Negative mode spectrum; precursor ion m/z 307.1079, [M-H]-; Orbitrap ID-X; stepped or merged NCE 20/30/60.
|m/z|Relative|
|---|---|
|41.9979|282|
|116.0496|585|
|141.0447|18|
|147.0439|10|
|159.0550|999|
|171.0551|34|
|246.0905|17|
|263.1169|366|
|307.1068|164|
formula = C18H16N2O3
smiles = O=C(NC(Cc1ccccc1)C(=O)O)c1cc2ccccc2[nH]1
